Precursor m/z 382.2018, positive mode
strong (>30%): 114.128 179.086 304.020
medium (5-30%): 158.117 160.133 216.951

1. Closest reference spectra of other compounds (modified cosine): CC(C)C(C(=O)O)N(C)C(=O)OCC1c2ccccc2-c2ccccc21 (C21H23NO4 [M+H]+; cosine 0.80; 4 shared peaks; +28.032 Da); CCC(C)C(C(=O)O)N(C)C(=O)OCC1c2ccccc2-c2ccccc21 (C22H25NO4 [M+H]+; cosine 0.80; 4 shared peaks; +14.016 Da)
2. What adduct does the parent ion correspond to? [M+H]+
3. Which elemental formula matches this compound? C23H27NO4
4. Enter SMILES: CCCCCCC(NC(=O)OCC1c2ccccc2-c2ccccc21)C(=O)O
5. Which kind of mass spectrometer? Orbitrap ID-X
6. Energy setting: NCE 20
